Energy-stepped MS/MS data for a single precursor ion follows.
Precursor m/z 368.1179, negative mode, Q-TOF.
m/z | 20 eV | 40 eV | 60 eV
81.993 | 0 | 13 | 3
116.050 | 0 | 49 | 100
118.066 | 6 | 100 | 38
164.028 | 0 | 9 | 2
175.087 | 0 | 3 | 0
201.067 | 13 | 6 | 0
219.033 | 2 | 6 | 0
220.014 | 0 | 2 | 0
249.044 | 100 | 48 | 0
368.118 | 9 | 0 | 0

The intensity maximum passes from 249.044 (C12H10ClN2O2-) at low energy to 116.050 (C8H6N-) at high energy.
Q: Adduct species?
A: [M-H]-
Q: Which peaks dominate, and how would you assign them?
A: 249.044 C12H10ClN2O2-; 201.067 C11H9N2O2-; 118.066 C8H8N-; 116.050 C8H6N-; 81.993 C3NO2-
Q: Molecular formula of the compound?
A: C20H20ClN3O2
Q: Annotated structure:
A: c12ccccc1CCN2C(=O)CNC(=O)N1CCc2cc(Cl)ccc2C1
